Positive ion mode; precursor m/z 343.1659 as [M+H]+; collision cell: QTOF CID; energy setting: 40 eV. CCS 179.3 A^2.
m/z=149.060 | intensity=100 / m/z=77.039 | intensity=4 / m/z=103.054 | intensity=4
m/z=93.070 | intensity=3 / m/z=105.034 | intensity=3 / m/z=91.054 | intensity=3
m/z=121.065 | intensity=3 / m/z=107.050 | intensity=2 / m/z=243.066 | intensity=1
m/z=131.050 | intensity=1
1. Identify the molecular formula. C19H22N2O4
2. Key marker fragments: 91.054 = benzyl/tropylium, 77.039 = phenyl
3. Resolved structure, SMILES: O=C(c1ccoc1)N1CCC(NCc2cccc3c2OCCO3)CC1
